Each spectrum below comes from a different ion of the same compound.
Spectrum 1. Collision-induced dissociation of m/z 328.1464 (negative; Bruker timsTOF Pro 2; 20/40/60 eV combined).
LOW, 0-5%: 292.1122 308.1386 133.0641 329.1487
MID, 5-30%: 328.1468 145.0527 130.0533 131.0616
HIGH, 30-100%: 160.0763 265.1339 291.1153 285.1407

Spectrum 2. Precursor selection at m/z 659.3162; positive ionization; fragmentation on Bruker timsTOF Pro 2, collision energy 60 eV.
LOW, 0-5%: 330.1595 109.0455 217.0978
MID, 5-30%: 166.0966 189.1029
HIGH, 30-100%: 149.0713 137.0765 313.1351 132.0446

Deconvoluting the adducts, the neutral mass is 329.1537 from 328.1464 as [M-H]-, 329.1545 from 659.3162 as [2M+H]+.
Question: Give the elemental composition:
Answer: C18H20FN3O2
Question: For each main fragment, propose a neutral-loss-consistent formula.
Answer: from the [M-H]- precursor, 291.1153 C18H15N2O2-; 285.1407 C17H18FN2O-; 265.1339 C17H17N2O-; 160.0763 C10H10NO-; 145.0527 C9H7NO-
Question: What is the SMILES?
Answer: c1(CNC(=O)C(C)(C)c2ccccc2F)cccc(NC(N)=O)c1
